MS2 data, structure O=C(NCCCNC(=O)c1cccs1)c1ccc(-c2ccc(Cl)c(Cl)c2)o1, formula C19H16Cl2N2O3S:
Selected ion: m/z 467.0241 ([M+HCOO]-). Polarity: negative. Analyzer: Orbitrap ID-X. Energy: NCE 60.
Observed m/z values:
strong (>30%): 41.9980 [CNO-] 82.9954 [C4H3S-] 168.9607
medium (5-30%): 44.9976 210.9710
weak (<5%): 41.0028 [C2HO-] 152.0168 [C7H6NOS-] 182.9767 [C9H5Cl2-]
